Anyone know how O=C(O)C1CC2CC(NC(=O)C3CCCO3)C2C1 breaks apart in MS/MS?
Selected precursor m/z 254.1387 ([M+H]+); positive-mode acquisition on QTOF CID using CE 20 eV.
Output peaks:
**major [above 30% of base peak]** 254.139, 71.049, 156.103, 116.071, 93.070
**moderate [5-30%]** 121.065, 139.076, 91.055
**minor [below 5%]** 111.081, 77.039, 88.076, 138.091
CCS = 162.6
